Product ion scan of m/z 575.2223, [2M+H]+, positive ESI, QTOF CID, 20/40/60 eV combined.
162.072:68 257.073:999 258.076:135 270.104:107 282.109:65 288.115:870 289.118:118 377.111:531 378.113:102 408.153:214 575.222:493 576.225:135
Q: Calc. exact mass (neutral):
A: 287.1070
Q: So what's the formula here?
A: C15H14FN3O2
Q: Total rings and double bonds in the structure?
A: 10
Q: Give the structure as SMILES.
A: CNC(=O)c1cnc(C=Cc2ccc(F)c(C)c2)[nH]c1=O
